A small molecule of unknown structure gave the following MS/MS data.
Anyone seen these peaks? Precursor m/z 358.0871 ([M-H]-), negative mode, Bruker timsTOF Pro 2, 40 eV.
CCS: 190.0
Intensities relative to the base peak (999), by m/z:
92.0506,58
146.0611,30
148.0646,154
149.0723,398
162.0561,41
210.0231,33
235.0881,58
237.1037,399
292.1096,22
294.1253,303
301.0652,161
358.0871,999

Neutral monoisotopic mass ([M-H]-): 358.0871 + 1.0073 = 359.0944 Da
Exam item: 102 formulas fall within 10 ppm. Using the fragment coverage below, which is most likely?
C9H19ClFN7O3S +0.3 ppm, 94%
C17H17N3O4S +1.1 ppm, 100%
C12H18ClN7O2S +3.5 ppm, 100%
Coverage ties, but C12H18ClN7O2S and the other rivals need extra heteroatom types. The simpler C17H17N3O4S is right (+1.1 ppm; RDBE 11).
Given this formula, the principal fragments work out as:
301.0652 C15H13N2O3S-, loss of C2H3NO
210.0231 C9H8NO3S-, loss of C8H8N2O
149.0723 C8H9N2O-, loss of C9H7NO3S
148.0646 C8H8N2O-, loss of C9H8NO3S
146.0611 C9H8NO-, loss of C8H8N2O3S
92.0506 C6H6N-, loss of C11H10N2O4S
Parts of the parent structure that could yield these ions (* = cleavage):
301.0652 *c1ccc(NS(=O)(=O)c2ccc3c(c2)CCC(=O)N3)cc1
210.0231 *S(=O)(=O)c1ccc2c(c1)CCC(=O)N2
149.0723 *Nc1ccc(C(=O)NC)cc1
148.0646 *Nc1ccc(C(=O)NC)cc1
Answer: C17H17N3O4S, CNC(=O)c1ccc(NS(=O)(=O)c2ccc3c(c2)CCC(=O)N3)cc1
